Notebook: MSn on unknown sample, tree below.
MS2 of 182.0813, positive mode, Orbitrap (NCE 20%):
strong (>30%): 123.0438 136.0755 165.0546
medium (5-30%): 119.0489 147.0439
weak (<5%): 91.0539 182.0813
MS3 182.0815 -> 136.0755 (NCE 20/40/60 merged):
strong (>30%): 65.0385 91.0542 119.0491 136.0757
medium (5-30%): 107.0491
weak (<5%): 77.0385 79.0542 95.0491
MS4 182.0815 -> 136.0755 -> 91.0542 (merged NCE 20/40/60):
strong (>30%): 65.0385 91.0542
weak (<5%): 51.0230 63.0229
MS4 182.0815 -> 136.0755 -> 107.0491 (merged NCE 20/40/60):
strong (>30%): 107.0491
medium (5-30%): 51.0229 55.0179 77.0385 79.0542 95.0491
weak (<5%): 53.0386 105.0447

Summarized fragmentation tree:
C9H12NO3+ -(CH2O2)-> C8H10NO+ -(CH3NO)-> C7H7+
C9H12NO3+ -(CH2O2)-> C8H10NO+ -(CH3N)-> C7H7O+
1. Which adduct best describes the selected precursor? [M+H]+
2. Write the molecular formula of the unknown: C9H11NO3
3. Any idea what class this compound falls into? Carboxylic acids and derivatives / Amino acids, peptides, and analogues
4. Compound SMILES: NC(Cc1ccc(O)cc1)C(=O)O
5. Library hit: L-tyrosine
6. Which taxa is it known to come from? Caenorhabditis elegans, Vicia faba and others
